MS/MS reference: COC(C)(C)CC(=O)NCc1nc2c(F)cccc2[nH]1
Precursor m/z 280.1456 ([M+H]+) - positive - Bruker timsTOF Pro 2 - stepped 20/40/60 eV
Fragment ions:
Dominant (>30%) | 149.0520 / 166.0782 / 248.1198
Intermediate (5-30%) | 83.0495 / 122.0411 / 129.0458 / 280.1454
Minor (<5%) | 192.0572
Collision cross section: 164.6
